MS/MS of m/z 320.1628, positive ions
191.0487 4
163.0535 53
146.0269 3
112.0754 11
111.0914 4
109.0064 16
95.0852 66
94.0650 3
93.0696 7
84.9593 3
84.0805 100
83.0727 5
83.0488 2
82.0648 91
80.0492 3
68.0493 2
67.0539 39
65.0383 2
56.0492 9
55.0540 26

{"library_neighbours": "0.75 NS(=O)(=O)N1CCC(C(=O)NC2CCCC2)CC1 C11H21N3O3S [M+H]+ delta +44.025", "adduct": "[M+H]+", "neutral_mass": "319.1566", "candidate_formulas": "C16H21F4NO (-1.3 ppm), C13H25N3O4S (-3.3 ppm), C11H19F2N7O2 (-4.1 ppm); 15 CHNOPSFCl formulas within 5 ppm", "formula": "C13H25N3O4S", "precursor_ion": "C13H26N3O4S+", "groups": "amide; alcohol; sulfonamide; piperidine", "smiles": "NS(=O)(=O)N1CCC(C(=O)NC2CCC(CO)CC2)CC1", "instrument": "Orbitrap ID-X", "collision_energy": "NCE 60%"}
